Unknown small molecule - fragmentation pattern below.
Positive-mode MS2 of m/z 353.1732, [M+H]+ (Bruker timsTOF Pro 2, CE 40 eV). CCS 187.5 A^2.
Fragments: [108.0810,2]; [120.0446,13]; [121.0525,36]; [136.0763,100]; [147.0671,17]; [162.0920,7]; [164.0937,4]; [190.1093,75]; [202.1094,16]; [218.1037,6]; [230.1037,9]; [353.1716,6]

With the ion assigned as [M+H]+, the free molecule has mass 353.1732 - 1.0073 = 352.1659.
Elemental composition C18H20N6O2 (+3.3 ppm, RDBE 12), picked from 56 formulas within 10 ppm.
Subformula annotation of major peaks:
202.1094 C10H12N5+, loss of C8H9NO2
190.1093 C9H12N5+, loss of C9H9NO2
147.0671 C7H7N4+, loss of C11H14N2O2
136.0763 C8H10NO+, loss of C10H11N5O
120.0446 C7H6NO+, loss of C11H15N5O
Assigned: 3-({1,6-dimethyl-1H-pyrazolo[3,4-d]pyrimidin-4-yl}amino)-1-(2-methoxyphenyl)pyrrolidin-2-one / C18H20N6O2 / COc1ccccc1N1CCC(Nc2nc(C)nc3c2cnn3C)C1=O
